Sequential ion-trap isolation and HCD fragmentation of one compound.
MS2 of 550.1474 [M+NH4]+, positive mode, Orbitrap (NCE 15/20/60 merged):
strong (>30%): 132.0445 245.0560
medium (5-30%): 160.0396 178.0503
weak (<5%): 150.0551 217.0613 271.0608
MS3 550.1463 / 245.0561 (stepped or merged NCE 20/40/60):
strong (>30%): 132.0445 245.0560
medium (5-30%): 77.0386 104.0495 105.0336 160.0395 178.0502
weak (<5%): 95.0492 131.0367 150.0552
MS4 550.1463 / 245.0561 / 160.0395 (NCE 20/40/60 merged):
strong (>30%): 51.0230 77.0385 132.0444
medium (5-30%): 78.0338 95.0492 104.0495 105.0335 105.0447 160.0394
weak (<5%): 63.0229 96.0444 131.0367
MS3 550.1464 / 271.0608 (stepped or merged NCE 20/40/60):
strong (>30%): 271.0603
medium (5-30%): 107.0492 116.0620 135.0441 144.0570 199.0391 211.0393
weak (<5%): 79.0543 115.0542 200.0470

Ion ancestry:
C27H24N3O10+, minus C15H15NO6 gives C12H9N2O4+, minus C3H3NO2 gives C9H6NO2+
C27H24N3O10+, minus C12H13N3O5 gives C15H11O5+
Molecular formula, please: C27H20N2O10. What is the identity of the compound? Dethiosecoemestrin. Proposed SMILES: COc1ccc(C(=O)OC2C=COC=C3C=C4C(=O)N(C)C(=O)C(=O)N4C32)cc1Oc1cc(C=O)ccc1O.
